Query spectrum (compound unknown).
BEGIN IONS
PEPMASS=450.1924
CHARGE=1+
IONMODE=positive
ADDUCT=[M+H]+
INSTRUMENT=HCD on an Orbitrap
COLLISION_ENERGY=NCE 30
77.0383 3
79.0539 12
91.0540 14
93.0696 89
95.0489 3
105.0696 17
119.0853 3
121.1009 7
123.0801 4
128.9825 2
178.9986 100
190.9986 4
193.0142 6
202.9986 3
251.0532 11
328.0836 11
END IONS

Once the [M+H]+ adduct is accounted for, M = 450.1924 - 1.0073 = 449.1851 Da.
Within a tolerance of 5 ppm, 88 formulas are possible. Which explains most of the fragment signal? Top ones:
C23H28FNO7 +0.3 ppm, 96%
C20H33Cl2N3O4 +0.7 ppm, 96%
C21H30F3NO4S +0.8 ppm, 99%
C27H31NOS2 +0.9 ppm, 100%
Most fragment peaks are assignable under C27H31NOS2, so it is kept (+0.9 ppm, RDBE 13).
Working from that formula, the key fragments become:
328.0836 C18H18NOS2+, loss of C9H14
178.9986 C9H7S2+, loss of C18H25NO
123.0801 C8H11O+, loss of C19H21NS2
121.1009 C9H13+, loss of C18H19NOS2
105.0696 C8H9+, loss of C19H23NOS2
93.0696 C7H9+, loss of C20H23NOS2
91.0540 C7H7+, loss of C20H25NOS2; benzyl/tropylium
79.0539 C6H7+, loss of C21H25NOS2
77.0383 C6H5+, loss of C21H27NOS2; phenyl
Putative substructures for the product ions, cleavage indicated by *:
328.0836 *N(CC)Cc1cccc(OCc2cc(-c3ccsc3)cs2)c1
178.9986 *Cc1cc(-c2ccsc2)cs1
123.0801 *COc1cccc(C*)c1
121.1009 *CC=CC#CC(C)(C)C
Hence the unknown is CCN(CC=CC#CC(C)(C)C)Cc1cccc(OCc2cc(-c3ccsc3)cs2)c1, corresponding to C27H31NOS2.
Compound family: Bi- and oligothiophenes
